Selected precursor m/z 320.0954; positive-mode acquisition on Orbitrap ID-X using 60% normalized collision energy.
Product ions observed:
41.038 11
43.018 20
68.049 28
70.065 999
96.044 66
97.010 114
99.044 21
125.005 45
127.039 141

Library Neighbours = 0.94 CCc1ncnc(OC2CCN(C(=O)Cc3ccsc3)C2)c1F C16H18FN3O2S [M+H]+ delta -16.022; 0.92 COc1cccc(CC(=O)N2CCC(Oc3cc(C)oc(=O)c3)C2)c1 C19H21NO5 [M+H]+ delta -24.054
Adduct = [M+H]+
Formula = C16H17NO4S
Rdbe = 9
Groups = amide, pyrrolidine, thiophene
Smiles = Cc1cc(OC2CCN(C(=O)Cc3cccs3)C2)cc(=O)o1
